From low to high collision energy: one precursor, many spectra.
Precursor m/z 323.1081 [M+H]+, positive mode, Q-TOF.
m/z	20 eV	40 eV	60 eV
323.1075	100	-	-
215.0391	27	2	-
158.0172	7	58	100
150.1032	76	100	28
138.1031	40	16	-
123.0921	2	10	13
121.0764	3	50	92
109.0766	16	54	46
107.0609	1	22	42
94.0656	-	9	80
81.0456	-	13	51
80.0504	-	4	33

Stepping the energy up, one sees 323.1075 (C15H17ClFN4O+) lose its lead to 158.0172 (C7H6ClFN+).
{"fragments": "215.0391 C9H9ClFN2O+, 158.0172 C7H6ClFN+, 123.0921 C7H11N2+, 121.0764 C7H9N2+, 109.0766 C6H9N2+, 107.0609 C6H7N2+, 94.0656 C6H8N+", "formula": "C15H16ClFN4O", "smiles": "CC1CN(CC(=O)Nc2ccc(Cl)c(F)c2)Cc2c[nH]nc21"}
